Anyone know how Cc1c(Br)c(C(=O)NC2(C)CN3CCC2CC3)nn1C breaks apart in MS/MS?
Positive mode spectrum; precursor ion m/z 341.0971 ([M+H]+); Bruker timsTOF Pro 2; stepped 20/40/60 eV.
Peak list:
82.066	41
95.086	23
96.081	95
124.112	191
142.123	28
199.982	51
200.966	276
201.984	38
217.992	33
268.045	26
341.098	999
